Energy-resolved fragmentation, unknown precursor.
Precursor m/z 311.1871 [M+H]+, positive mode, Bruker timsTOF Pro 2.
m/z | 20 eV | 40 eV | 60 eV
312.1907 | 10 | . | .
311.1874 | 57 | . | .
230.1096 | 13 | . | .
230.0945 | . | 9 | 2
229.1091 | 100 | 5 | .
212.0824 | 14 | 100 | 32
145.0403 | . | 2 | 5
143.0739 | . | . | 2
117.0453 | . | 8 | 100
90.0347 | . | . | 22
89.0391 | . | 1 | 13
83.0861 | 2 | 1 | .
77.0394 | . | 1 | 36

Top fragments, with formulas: 229.1091 C12H13N4O+; 212.0824 C12H10N3O+; 90.0347 C6H4N+; 77.0394 C6H5+. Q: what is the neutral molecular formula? C18H22N4O. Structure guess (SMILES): CC1(C)CCC1NC(=O)c1nc(C2CC2)n(-c2ccccc2)n1.
